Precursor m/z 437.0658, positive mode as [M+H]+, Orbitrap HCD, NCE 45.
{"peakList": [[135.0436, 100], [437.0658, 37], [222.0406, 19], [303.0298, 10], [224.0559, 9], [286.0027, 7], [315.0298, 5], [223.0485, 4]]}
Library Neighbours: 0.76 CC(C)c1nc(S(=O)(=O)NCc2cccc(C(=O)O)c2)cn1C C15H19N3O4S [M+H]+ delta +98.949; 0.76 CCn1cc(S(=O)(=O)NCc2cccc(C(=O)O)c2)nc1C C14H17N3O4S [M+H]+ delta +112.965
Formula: C19H20N2O4S3
Name: N-[(2H-1,3-BENZODIOXOL-5-YL)METHYL]-4-(4-TERT-BUTYL-1,3-THIAZOL-2-YL)THIOPHENE-2-SULFONAMIDE
Smiles: CC(C)(C)c1csc(-c2csc(S(=O)(=O)NCc3ccc4c(c3)OCO4)c2)n1
